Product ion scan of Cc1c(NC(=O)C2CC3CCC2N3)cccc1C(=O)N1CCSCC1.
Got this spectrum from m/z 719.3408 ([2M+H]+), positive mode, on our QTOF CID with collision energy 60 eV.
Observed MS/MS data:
peak_mz | relative abundance | label
80.0503 | 0.043 | C5H6N+
81.0706 | 0.027 | C6H9+
124.0766 | 1.000 | C7H10NO+
134.0607 | 0.129 | C8H8NO+
171.0928 | 0.083 | C11H11N2+
237.1054 | 0.114 | C12H17N2OS+
239.1186 | 0.057 | C15H15N2O+
257.1286 | 0.118 | C15H17N2O2+
360.1739 | 0.492 | C19H26N3O2S+
CCS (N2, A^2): 273.7
